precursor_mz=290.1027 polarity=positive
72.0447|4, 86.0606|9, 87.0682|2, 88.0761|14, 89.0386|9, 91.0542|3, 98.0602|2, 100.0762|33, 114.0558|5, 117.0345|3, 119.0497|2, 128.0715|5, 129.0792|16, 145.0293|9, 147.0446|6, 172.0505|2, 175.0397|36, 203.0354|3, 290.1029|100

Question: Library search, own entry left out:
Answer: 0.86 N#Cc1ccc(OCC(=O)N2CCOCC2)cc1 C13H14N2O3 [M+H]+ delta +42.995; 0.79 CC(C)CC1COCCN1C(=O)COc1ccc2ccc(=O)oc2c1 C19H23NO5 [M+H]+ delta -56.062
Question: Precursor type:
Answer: [M+H]+
Question: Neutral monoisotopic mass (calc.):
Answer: 289.0950
Question: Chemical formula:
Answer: C15H15NO5
Question: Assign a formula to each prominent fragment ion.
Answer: 175.0397 C10H7O3+, 145.0293 C9H5O2+, 129.0792 C6H11NO2+, 100.0762 C5H10NO+, 88.0761 C4H10NO+
Question: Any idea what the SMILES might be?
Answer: O=C(COc1ccc2ccc(=O)oc2c1)N1CCOCC1
Question: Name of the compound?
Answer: 7-[2-(morpholin-4-yl)-2-oxoethoxy]-2H-chromen-2-one
Question: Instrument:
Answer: Bruker timsTOF Pro 2
Question: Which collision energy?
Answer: stepped 20/40/60 eV
Question: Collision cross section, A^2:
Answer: 170.9
